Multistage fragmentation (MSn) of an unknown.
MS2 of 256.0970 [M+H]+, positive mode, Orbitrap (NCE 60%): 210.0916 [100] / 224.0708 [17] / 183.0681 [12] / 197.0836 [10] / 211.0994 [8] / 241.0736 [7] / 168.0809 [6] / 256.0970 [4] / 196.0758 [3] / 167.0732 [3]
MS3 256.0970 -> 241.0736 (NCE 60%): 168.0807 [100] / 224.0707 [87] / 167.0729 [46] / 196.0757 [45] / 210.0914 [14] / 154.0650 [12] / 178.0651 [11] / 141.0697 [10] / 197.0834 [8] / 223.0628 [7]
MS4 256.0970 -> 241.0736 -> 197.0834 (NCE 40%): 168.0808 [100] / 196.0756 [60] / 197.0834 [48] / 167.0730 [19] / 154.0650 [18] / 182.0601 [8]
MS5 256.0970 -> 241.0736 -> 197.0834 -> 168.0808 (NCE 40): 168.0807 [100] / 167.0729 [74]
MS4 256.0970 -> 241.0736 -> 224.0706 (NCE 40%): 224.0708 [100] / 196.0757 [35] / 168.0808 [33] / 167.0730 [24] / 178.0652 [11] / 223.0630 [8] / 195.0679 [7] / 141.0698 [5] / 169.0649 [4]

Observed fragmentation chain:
C15H14NO3+ -(CH3)-> C14H11NO3+ -(CO2)-> C13H11NO+ -(CHO)-> C12H10N+
C15H14NO3+ -(CH3)-> C14H11NO3+ -(HO)-> C14H10NO2+
{"formula": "C15H13NO3", "smiles": "CC(C(=O)O)c1ccc2c(c1)Cc1cccnc1O2", "name": "pranoprofen"}
